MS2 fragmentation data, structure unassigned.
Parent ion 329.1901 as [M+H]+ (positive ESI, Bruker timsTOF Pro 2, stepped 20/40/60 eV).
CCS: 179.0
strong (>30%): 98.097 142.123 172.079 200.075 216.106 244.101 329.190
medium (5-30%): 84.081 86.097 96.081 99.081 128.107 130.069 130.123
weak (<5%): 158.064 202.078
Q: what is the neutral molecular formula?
C16H28N2O3S
What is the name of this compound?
1-(3-methoxy-4-methylpiperidin-1-yl)-2-{[2-oxo-2-(piperidin-1-yl)ethyl]sulfanyl}ethan-1-one
Any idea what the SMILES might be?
C1CCCCN1C(=O)CSCC(=O)N1CCC(C)C(OC)C1
